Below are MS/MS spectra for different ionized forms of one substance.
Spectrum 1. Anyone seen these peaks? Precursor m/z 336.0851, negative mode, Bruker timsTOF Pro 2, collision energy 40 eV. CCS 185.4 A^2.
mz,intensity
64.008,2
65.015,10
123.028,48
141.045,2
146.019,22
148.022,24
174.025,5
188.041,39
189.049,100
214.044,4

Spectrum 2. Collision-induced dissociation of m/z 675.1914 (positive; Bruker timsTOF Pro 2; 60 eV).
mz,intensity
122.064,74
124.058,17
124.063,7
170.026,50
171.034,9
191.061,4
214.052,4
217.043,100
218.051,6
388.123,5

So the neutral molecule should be 337.0924 from 336.0851 as [M-H]-, 337.0921 from 675.1914 as [2M+H]+.
Which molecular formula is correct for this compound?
C15H19N3O2S2
Annotated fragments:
from the [M-H]- precursor, 214.044 C11H8N3S-, 189.049 C10H9N2S-, 188.041 C10H8N2S-, 174.025 C9H6N2S-, 65.015 C3HN2-
Identify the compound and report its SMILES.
Cc1nc(NC(=O)NC(C)CS(C)=O)sc1-c1ccccc1
